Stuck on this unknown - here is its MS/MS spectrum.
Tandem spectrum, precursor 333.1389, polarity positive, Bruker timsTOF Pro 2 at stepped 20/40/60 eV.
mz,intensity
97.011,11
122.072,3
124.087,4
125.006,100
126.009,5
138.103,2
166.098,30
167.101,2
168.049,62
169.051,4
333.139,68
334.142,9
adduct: [M+H]+
neutral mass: 332.1307
precursor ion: C16H21N4O2S+
formula: C16H20N4O2S
smiles: Cc1cscc1C(=O)N1CCOC(c2ccnc(N(C)C)n2)C1
name: N,N-dimethyl-4-[4-(4-methylthiophene-3-carbonyl)morpholin-2-yl]pyrimidin-2-amine
